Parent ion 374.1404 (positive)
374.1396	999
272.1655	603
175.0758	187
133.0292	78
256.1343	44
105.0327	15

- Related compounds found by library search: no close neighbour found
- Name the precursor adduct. [M+Na]+
- Anyone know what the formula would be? C18H25NO4S
- Which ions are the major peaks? 272.1655 C17H22NO2+, 175.0758 C11H11O2+
- Proposed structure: CC1(C)COc2c(C(=O)N3CCCCC3CS(C)(=O)=O)cccc21
- Which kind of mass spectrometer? Bruker timsTOF Pro 2
- Which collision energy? 20/40/60 eV combined
- Collision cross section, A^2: 183.4
